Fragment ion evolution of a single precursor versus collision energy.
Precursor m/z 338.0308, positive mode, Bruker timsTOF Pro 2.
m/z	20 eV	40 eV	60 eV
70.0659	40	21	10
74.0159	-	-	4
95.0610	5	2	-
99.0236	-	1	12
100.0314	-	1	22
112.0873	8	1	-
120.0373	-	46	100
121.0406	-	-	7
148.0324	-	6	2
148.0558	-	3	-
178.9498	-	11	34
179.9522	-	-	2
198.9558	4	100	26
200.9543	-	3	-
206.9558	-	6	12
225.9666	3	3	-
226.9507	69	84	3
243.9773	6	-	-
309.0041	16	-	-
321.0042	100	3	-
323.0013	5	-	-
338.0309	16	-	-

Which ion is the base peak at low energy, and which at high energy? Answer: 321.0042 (C14H11BrFN2O+) and 120.0373 (C8H5F+), respectively.
Which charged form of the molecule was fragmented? [M+H]+
What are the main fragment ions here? 321.0042 C14H11BrFN2O+, 309.0041 C13H11BrFN2O+, 198.9558 C8H5BrF+, 120.0373 C8H5F+, 70.0659 C4H8N+
Candidate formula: C14H13BrFN3O
Structure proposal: NC1(c2noc(C=Cc3cc(Br)ccc3F)n2)CCC1
Which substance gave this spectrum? 1-{5-[2-(5-bromo-2-fluorophenyl)ethenyl]-1,2,4-oxadiazol-3-yl}cyclobutan-1-amine
